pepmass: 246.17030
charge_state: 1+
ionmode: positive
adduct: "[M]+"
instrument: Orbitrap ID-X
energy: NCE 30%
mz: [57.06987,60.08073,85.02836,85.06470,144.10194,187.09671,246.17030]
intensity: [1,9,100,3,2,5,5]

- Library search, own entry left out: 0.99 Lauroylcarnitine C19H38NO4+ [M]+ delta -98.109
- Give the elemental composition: C12H24NO4+
- Identify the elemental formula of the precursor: C12H24NO4+
- Class-specific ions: 85.02836 = acylcarnitine marker, 60.08073 = protonated trimethylamine
- Classification: Fatty acid esters
- Name: Valerylcarnitine
- Output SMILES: CCCCC(=O)OC(CC(=O)O)C[N+](C)(C)C
